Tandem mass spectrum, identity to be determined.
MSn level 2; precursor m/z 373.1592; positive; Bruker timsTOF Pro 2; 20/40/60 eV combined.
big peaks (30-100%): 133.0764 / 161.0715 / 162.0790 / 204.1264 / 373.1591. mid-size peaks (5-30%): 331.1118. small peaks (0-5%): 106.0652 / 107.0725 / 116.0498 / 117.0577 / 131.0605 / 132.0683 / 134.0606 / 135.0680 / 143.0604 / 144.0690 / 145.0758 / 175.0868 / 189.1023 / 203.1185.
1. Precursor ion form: [M+H]+
2. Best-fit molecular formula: C20H24N2O3S
3. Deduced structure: CCCN1C(=O)CCc2cc(NS(=O)(=O)c3ccc(C)c(C)c3)ccc21
4. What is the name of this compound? 3,4-dimethyl-N-(2-oxo-1-propyl-1,2,3,4-tetrahydroquinolin-6-yl)benzene-1-sulfonamide
